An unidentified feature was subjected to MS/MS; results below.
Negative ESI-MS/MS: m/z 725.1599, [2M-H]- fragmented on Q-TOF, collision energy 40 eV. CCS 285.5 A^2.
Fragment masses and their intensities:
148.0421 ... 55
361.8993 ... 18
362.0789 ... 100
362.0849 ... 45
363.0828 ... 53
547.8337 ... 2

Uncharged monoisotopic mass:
363.0831
Any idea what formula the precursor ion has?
C34H23F6N6O6-
From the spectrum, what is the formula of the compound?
C17H12F3N3O3
Rings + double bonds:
12
What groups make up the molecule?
amide; phenol; benzene ring; trifluoromethyl
Translate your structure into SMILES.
Cc1ccc(O)c(NC(=O)c2ccc(-c3noc(C(F)(F)F)n3)cc2)c1
Compound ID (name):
N-(2-hydroxy-5-methylphenyl)-4-[5-(trifluoromethyl)-1,2,4-oxadiazol-3-yl]benzamide
